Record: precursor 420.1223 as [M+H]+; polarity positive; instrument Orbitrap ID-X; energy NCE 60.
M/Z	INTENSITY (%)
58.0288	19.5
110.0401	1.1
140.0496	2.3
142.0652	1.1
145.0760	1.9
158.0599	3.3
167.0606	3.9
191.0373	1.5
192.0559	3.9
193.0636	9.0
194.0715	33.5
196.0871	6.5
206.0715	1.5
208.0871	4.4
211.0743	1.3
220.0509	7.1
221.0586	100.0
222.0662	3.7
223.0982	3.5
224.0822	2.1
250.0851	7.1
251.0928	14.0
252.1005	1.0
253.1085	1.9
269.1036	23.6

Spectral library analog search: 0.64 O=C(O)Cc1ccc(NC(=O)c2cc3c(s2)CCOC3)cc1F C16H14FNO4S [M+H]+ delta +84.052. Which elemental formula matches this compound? C22H18ClN5O2. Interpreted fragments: 251.0928 C14H11N4O+, 222.0662 C13H8N3O+, 220.0509 C13H6N3O+, 208.0871 C13H10N3+, 196.0871 C12H10N3+, 194.0715 C12H8N3+, 192.0559 C12H6N3+, 58.0288 C2H4NO+. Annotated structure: CNC(=O)c1ccc(-c2cnc3cnc(C(=O)N(C)c4ccc(Cl)cc4)cn23)cc1.
